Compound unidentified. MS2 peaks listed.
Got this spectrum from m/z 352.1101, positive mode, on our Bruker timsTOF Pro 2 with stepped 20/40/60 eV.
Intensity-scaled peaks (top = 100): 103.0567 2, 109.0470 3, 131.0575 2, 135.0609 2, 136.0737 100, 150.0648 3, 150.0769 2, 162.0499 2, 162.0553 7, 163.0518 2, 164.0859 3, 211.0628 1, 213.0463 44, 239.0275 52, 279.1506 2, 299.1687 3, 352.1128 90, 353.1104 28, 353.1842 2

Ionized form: [M+Na]+. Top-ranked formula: C17H19N3O2S. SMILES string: O=C(Nc1nc(Cc2ccccc2)cs1)NC1C=CC(CO)C1. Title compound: 1-(4-benzyl-1,3-thiazol-2-yl)-3-[(1S,4R)-4-(hydroxymethyl)cyclopent-2-en-1-yl]urea.
